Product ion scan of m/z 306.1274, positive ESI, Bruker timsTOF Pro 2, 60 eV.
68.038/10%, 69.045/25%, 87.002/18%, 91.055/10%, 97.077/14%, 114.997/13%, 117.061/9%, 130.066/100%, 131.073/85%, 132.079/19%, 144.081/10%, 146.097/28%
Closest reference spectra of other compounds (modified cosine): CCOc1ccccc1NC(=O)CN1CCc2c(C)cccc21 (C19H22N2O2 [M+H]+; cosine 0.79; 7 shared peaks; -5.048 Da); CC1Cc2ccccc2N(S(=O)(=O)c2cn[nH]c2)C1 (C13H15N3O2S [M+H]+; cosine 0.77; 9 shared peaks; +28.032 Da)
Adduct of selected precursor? [M+H]+
Formulas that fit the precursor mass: C15H19N3O2S (+1.1 ppm), C10H22F3N3S2 (-2.0 ppm), C12H17F6NO (-4.3 ppm), C15H16FN3O3 (+8.4 ppm); 40 CHNOPSFCl formulas within 10 ppm
Formula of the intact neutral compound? C15H19N3O2S
Which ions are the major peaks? 146.097 C10H12N+; 131.073 C9H9N+; 130.066 C9H8N+
Substructures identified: aniline nitrogen, sulfonamide, benzene ring, imidazole
Enter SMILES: CCn1cncc1S(=O)(=O)N1CCCc2ccc(C)cc21
